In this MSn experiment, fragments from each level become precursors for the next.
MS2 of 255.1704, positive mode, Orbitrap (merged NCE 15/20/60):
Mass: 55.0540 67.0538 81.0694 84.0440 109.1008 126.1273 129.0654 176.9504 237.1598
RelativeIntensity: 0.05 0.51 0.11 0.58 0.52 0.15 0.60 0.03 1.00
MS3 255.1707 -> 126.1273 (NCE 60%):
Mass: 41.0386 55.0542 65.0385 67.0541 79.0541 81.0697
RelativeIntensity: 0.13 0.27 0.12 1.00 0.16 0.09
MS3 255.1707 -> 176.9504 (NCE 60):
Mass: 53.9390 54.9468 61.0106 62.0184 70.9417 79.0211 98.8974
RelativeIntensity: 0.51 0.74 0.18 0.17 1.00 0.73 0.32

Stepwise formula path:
C13H23N2O3+ -(C5H7NO3)-> C8H16N+
1. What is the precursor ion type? [M+H]+
2. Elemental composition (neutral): C13H22N2O3
3. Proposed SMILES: CC1CCCC(O)(CNC(=O)C2CCC(=O)N2)C1
